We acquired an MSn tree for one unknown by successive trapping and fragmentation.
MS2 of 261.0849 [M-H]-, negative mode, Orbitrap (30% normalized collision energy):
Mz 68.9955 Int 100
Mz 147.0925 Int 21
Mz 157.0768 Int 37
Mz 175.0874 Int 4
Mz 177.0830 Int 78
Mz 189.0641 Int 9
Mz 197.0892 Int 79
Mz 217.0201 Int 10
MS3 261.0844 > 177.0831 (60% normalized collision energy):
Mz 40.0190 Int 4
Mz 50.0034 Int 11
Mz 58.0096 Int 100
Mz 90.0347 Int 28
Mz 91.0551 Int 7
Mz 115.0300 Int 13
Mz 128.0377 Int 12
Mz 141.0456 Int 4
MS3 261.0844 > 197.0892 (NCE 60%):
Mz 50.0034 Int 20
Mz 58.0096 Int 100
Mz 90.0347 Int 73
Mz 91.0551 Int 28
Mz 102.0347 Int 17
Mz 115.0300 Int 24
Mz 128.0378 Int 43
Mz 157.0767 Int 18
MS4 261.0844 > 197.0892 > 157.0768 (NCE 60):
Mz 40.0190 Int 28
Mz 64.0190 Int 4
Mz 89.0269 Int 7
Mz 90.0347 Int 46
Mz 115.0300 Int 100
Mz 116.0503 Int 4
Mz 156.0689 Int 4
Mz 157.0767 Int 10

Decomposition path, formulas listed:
C11H12F3N2O2- -(CH2F2O2)-> C10H10FN2-
C11H12F3N2O2- -(CHFO2)-> C10H11F2N2- -(F2H2)-> C10H9N2-
Formula: C11H13F3N2O2
Smiles: CCC(C(=O)O)n1nc(C(F)(F)F)c2c1CCC2
